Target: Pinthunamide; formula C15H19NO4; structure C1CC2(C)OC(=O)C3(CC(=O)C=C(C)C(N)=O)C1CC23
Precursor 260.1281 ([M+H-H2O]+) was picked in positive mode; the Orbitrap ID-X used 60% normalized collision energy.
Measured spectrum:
154.078(35)
146.060(86)
134.060(30)
129.070(17) <C10H9+>
128.062(22) <C10H8+>
120.081(26)
120.044(100) <C7H6NO+>
118.065(45)
110.060(21) <C6H8NO+>
105.070(64) <C8H9+>
103.054(28) <C8H7+>
95.049(43) <C6H7O+>
94.065(31) <C6H8N+>
93.070(35) <C7H9+>
92.049(18) <C6H6N+>
91.054(89) <C7H7+>
79.054(49) <C6H7+>
67.054(33) <C5H7+>
65.038(24) <C5H5+>
